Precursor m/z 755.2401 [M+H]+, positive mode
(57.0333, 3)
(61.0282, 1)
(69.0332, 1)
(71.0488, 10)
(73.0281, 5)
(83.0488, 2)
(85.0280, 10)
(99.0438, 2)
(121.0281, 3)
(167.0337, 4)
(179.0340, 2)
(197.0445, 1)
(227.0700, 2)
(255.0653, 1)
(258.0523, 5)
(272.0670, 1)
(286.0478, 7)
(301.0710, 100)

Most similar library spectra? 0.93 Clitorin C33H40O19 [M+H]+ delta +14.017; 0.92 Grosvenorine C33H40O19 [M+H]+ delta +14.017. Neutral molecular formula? C34H42O19. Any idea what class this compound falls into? Flavonoid glycosides. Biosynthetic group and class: Shikimates and Phenylpropanoids / Flavonoids. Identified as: Catharticin. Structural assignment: COc1cc(O)c2c(=O)c(OC3OC(COC4OC(C)C(O)C(OC5OC(C)C(O)C(O)C5O)C4O)C(O)C(O)C3O)c(-c3ccc(O)cc3)oc2c1. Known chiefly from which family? Rhamnaceae. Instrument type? Orbitrap ID-X. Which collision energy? 60% (normalized).
